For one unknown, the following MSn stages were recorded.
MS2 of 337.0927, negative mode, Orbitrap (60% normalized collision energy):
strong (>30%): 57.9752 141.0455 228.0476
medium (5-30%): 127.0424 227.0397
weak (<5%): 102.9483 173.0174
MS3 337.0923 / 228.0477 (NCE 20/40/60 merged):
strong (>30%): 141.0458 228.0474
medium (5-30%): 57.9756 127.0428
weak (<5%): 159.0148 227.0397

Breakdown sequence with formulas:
C18H14FN4S-, minus C7H6F gives C11H8N4S-
So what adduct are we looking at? [M-H]-. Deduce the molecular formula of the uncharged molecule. C18H15FN4S. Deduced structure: c1(-c2c[nH]c3ccccc23)nnc(SCc2ccc(F)cc2)n1C.
